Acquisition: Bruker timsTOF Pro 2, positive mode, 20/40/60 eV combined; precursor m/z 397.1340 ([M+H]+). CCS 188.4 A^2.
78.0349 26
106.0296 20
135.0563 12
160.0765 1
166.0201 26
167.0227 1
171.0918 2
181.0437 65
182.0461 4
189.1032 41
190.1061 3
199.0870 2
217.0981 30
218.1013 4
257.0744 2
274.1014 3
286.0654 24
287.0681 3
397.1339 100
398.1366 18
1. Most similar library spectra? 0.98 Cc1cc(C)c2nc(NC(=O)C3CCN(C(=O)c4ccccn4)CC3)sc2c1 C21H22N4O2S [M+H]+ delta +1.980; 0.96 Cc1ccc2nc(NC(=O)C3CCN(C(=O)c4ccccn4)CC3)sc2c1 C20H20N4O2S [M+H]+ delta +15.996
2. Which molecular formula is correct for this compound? C20H20N4O3S
3. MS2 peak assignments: 217.0981 C12H13N2O2+, 189.1032 C11H13N2O+, 181.0437 C8H9N2OS+
4. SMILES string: c1ccc(C(=O)N2CCC(C(=O)Nc3nc4c(OC)cccc4s3)CC2)nc1
